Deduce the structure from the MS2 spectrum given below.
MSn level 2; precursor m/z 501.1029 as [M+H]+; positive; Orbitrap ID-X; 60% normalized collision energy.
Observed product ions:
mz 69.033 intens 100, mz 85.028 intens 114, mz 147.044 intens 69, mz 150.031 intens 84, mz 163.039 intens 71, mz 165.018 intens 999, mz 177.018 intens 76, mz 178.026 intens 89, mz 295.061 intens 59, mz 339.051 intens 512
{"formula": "C24H20O12", "smiles": "C1(O)C(CO)OC(Oc2cc3oc(=O)c(Oc4ccc5ccc(=O)oc5c4)cc3cc2O)C(O)C1O", "name": "demethyldaphnoretin-7-O-glucoside", "reported_from": "Daphne oleoides"}
